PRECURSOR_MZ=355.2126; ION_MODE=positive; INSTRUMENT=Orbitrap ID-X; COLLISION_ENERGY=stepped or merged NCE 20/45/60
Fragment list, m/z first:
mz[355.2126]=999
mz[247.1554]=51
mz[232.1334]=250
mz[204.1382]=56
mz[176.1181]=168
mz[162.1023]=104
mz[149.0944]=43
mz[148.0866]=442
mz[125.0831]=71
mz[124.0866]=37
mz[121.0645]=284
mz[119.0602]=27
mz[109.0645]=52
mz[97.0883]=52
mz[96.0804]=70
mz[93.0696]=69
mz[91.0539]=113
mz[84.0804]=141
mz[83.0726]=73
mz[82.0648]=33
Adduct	[M+H]+
Formula	C20H26N4O2
Smiles	Cc1cnc(N(C)C2CCCN(C(=O)COc3ccccc3C)C2)nc1
Name	1-{3-[methyl(5-methylpyrimidin-2-yl)amino]piperidin-1-yl}-2-(2-methylphenoxy)ethan-1-one
